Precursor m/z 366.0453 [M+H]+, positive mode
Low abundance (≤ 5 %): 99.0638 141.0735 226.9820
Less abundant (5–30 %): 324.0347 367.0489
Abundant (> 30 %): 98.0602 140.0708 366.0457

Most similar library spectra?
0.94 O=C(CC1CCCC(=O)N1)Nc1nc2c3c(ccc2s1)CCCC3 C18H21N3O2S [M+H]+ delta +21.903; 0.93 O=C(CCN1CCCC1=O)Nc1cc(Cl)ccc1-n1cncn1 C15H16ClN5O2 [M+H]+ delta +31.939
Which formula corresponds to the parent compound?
C15H16BrN3O3
Formula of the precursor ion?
C15H17BrN3O3+
Formula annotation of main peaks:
324.0347 C13H15BrN3O2+, 226.9820 C8H8BrN2O+, 140.0708 C7H10NO2+, 98.0602 C5H8NO+
Record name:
4-(1-acetylpyrrolidine-3-carbonyl)-6-bromo-1,2,3,4-tetrahydroquinoxalin-2-one
Q: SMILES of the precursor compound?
CC(=O)N1CCC(C(=O)N2CC(=O)Nc3ccc(Br)cc32)C1
Instrument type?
Bruker timsTOF Pro 2
CE:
20 eV
CCS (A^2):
180.3
